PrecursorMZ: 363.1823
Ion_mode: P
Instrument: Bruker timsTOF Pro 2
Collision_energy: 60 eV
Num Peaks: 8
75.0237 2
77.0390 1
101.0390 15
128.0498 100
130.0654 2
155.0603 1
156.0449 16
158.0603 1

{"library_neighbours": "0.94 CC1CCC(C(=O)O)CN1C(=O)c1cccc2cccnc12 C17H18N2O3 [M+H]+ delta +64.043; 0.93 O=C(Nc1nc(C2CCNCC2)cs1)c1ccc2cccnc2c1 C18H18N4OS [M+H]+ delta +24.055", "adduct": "[M+H]+", "candidate_formulas": "C16H25F3N4S (-0.5 ppm), C21H22N4O2 (+2.1 ppm), C17H28ClFN2O3 (-6.1 ppm), C9H19F5N10 (+9.9 ppm); 67 CHNOPSFCl formulas within 10 ppm", "formula": "C21H22N4O2", "fragments": "156.0449 C10H6NO+, 128.0498 C9H6N+", "smiles": "CC(C)c1nnc(C23CCC2CCN3C(=O)c2cnc3ccccc3c2)o1"}
